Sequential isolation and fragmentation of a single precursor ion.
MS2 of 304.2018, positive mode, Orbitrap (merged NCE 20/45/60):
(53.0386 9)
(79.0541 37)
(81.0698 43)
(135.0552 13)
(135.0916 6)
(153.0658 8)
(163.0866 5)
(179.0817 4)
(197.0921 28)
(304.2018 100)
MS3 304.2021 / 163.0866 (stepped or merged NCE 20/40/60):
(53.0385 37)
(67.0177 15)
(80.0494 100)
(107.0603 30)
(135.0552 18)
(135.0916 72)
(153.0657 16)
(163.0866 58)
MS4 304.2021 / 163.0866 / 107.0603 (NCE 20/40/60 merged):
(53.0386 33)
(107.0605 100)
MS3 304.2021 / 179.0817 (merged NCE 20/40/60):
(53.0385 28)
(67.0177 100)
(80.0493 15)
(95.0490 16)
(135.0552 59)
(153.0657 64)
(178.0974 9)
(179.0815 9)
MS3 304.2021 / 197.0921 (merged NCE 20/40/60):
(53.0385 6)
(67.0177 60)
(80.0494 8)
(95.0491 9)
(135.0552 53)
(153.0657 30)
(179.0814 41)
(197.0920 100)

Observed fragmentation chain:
C17H26N3O2+, minus C8H15NO gives C9H11N2O+, minus C3H4O gives C6H7N2+
C17H26N3O2+, minus C8H15N gives C9H11N2O2+
ADDUCT: [M+H]+
FORMULA: C17H25N3O2
SMILES: CCn1nc2c(c1C(=O)NCC=CC1CC1)CC(C)OC2C
